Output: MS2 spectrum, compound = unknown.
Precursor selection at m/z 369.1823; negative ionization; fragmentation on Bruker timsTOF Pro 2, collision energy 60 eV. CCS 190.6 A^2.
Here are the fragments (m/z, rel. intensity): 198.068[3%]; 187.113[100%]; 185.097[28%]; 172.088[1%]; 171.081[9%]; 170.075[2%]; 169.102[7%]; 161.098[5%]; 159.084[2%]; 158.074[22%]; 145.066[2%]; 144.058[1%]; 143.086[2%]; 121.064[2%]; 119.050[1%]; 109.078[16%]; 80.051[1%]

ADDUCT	[M+HCOO]-
FORMULA	C20H24N2O2
SMILES	Cc1cc2c(cc1C)C1(CCO2)CC1C(=O)NCCc1ccc[nH]1
